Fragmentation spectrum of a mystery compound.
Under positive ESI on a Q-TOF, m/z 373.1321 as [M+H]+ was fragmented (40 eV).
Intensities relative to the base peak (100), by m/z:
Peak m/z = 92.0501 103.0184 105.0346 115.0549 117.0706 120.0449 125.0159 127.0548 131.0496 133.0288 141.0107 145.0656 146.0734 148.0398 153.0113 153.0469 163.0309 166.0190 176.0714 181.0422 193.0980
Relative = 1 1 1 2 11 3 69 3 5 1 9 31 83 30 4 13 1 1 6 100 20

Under [M+H]+, neutral M equals 373.1321 - 1.0073 = 372.1248 Da.
112 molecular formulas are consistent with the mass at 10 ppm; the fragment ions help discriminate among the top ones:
C13H21ClN8OS +0.2 ppm, 100%
C15H18F2N4O5 +0.8 ppm, 100%
C20H21ClN2O3 +2.0 ppm, 100%
C18H20N4O3S -2.1 ppm, 100%
C19H21N2O4P +2.5 ppm, 100%
Fragment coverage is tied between C20H21ClN2O3 and C15H18F2N4O5; the assignment is C20H21ClN2O3 (+2.0 ppm, RDBE 11).
Key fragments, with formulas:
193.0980 C10H13N2O2+, loss of C10H9ClO
181.0422 C10H10ClO+, loss of C10H12N2O2
148.0398 C8H6NO2+, loss of C12H16ClNO
145.0656 C10H9O+, loss of C10H13ClN2O2
125.0159 C7H6Cl+, loss of C13H16N2O3; chlorobenzyl
Parts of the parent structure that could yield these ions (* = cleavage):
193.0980 *NC(=O)c1cccc(C(=O)N(C)C)c1
181.0422 *C1CCCOc2cc(Cl)ccc21
148.0398 *NC(=O)c1cccc(C(*)=O)c1
145.0656 *c1ccc2c(c1)OCCCC2*
So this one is N3-(8-chloro-2,3,4,5-tetrahydro-1-benzoxepin-5-yl)-N1,N1-dimethylbenzene-1,3-dicarboxamide, C20H21ClN2O3, with SMILES C(=O)(NC1CCCOc2cc(Cl)ccc21)c1cccc(C(=O)N(C)C)c1.
